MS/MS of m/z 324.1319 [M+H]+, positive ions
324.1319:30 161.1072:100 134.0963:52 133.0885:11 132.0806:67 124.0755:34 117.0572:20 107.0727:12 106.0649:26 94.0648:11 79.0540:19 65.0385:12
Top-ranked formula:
C16H16F3N3O
What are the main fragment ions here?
161.1072 C10H13N2+; 134.0963 C9H12N+; 132.0806 C9H10N+; 117.0572 C8H7N+; 106.0649 C7H8N+
Top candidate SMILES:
Cc1cccc(CN2CC(Oc3ccnc(C(F)(F)F)c3)C2)n1
Which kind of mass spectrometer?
Orbitrap ID-X, MSn scans merged into one pseudo-MS2
Which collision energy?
merged NCE 20/30/40/60
